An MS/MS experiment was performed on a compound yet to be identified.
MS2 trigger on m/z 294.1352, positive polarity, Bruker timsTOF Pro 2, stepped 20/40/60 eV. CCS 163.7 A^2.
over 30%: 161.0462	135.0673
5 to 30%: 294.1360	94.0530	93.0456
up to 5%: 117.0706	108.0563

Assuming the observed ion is [M+H]+, M is 294.1352 - 1.0073 = 293.1279 Da.
22 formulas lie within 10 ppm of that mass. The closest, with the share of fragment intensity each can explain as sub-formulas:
C16H15N5O +0.9 ppm, 100%
C13H16FN5O2 -3.0 ppm, 100%
C14H20N3O2P -4.7 ppm, 100%
C11H15F4N5 +5.3 ppm, 100%
Product-ion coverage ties C16H15N5O with C11H15F4N5; formula assigned as C16H15N5O (+0.9 ppm, RDBE 12).
Product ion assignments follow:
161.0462 C7H5N4O+, loss of C9H11N
135.0673 C6H7N4+, loss of C10H9NO
Fragment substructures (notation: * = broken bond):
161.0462 *C(=O)Nc1nnc2ccccn12
135.0673 *Nc1nnc2ccccn12
Taken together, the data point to O=C(Nc1nnc2ccccn12)NC1Cc2ccccc2C1 (C16H15N5O).
